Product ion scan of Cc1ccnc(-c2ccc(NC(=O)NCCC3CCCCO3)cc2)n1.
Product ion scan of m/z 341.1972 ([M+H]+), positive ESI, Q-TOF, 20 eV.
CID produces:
95.0861 (2), 111.0806 (2), 113.0960 (3), 130.1230 (35), 156.1021 (6), 186.1028 (100), 212.0822 (33), 229.1095 (3), 241.1085 (3), 341.1971 (86)
Collision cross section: 275.3
